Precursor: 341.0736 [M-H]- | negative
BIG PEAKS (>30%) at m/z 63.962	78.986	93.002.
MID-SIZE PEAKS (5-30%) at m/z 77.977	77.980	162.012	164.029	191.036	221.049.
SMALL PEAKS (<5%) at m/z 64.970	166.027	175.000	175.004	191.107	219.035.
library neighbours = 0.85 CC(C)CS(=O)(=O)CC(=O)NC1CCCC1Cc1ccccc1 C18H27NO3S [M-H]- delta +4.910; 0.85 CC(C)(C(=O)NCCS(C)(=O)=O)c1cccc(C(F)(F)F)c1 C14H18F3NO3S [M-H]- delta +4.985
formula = C15H19ClN2O3S
fragments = 221.049 C11H10ClN2O-; 191.036 C10H8ClN2-; 162.012 C9H5ClN-; 93.002 C2H5O2S-; 78.986 CH3O2S-; 77.980 CH2O2S-; 63.962 O2S-
smiles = CC(CS(C)(=O)=O)N(C)C(=O)Cc1c[nH]c2cc(Cl)ccc12
instrument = Bruker timsTOF Pro 2
collision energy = 60 eV
ccs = 171.5
